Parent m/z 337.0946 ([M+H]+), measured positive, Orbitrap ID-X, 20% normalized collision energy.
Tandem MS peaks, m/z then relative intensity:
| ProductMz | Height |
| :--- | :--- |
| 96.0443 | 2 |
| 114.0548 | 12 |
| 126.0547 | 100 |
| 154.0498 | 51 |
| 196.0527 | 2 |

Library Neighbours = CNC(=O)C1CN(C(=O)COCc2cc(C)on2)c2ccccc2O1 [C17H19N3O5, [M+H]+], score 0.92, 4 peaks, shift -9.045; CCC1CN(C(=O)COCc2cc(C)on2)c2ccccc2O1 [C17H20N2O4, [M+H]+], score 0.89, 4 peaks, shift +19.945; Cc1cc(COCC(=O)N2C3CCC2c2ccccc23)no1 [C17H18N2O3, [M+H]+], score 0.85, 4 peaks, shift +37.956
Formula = C16H17ClN2O4
Fragments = 154.0498 C7H8NO3+; 126.0547 C6H8NO2+; 114.0548 C5H8NO2+
Name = 1-(6-chloro-2-methyl-3,4-dihydro-2H-1,4-benzoxazin-4-yl)-2-[(5-methyl-1,2-oxazol-3-yl)methoxy]ethan-1-one
Smiles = Cc1cc(COCC(=O)N2CC(C)Oc3ccc(Cl)cc32)no1
